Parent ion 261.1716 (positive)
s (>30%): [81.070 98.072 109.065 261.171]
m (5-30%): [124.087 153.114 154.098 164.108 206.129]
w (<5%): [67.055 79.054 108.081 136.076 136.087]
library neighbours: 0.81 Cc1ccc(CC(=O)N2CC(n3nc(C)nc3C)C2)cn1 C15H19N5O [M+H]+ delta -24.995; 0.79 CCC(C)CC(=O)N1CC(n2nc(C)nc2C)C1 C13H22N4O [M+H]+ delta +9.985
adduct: [M+H]+
neutral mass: 260.1637
formula: C14H20N4O
precursor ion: C14H21N4O+
fragments: 164.108 C10H14NO+; 153.114 C7H13N4+; 124.087 C6H10N3+; 109.065 C7H9O+; 98.072 C4H8N3+; 81.070 C6H9+; 79.054 C6H7+
groups: amide
smiles: Cc1nc(C)n(C2CN(C(=O)C3CC3C3CC3)C2)n1
name: 1-{1-[(1R,2S)-[1,1'-bi(cyclopropane)]-2-carbonyl]azetidin-3-yl}-3,5-dimethyl-1H-1,2,4-triazole
instrument: Bruker timsTOF Pro 2
collision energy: 20 eV
ccs: 172.7
